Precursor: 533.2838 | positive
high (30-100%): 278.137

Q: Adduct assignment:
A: [2M+Na]+
Q: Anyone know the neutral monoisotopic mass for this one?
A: 255.1471
Q: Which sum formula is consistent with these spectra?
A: C13H21NO4
Q: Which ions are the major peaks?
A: 278.137 C13H21NNaO4+
Q: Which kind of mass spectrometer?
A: Bruker timsTOF Pro 2
Q: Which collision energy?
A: 40 eV
Q: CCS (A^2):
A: 225.8
